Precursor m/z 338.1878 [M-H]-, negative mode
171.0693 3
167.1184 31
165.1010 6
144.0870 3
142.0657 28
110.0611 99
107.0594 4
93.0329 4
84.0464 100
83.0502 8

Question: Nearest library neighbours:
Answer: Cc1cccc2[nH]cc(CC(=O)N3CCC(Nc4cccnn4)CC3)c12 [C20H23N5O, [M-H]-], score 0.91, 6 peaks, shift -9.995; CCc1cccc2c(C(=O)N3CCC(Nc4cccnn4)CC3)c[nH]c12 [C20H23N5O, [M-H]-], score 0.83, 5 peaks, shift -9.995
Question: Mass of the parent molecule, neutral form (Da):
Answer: 339.1947
Question: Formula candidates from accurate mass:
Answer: C20H25N3O2 (+1.2 ppm), C17H29ClF3N (+3.0 ppm), C15H25F4N3O (+5.0 ppm), C17H29N3O2S (-8.8 ppm), C8H22F5N9 (+9.6 ppm); 29 CHNOPSFCl formulas within 10 ppm
Question: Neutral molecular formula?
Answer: C20H25N3O2
Question: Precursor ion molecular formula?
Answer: C20H24N3O2-
Question: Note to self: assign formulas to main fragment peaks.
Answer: 167.1184 C9H15N2O-; 142.0657 C10H8N-; 110.0611 C6H8NO-; 84.0464 C4H6NO-; 83.0502 C5H7O-
Question: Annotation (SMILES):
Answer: c1ccc2c(CC(=O)N3CCC(NC(=O)C4CC4)CC3)c[nH]c2c1C
Question: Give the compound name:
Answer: N-{1-[2-(7-methyl-1H-indol-3-yl)acetyl]piperidin-4-yl}cyclopropanecarboxamide
Question: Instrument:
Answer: Bruker timsTOF Pro 2
Question: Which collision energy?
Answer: 60 eV
Question: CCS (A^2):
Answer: 179.0
